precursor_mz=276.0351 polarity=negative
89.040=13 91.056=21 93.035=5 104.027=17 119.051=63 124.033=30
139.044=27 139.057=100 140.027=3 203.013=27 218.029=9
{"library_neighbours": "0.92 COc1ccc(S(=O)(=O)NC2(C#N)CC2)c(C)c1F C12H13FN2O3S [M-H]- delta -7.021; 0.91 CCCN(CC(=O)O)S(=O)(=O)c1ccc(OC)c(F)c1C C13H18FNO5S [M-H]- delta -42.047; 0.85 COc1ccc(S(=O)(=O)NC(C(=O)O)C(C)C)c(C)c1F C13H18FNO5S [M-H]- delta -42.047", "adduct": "[M-H]-", "candidate_formulas": "C8H6F3N5O3 (+0.4 ppm), C5H11Cl2F2N7 (+1.0 ppm), C10H12FNO5S (+1.3 ppm), C8H18Cl2NO3P (+8.1 ppm), C7H14Cl2FN3O3 (+9.9 ppm); 39 CHNOPSFCl formulas within 10 ppm", "formula": "C10H12FNO5S", "smiles": "COc1ccc(S(=O)(=O)NCC(=O)O)c(C)c1F", "name": "2-(3-fluoro-4-methoxy-2-methylbenzenesulfonamido)acetic acid", "instrument": "Bruker timsTOF Pro 2", "collision_energy": "40 eV", "ccs": "157.3"}
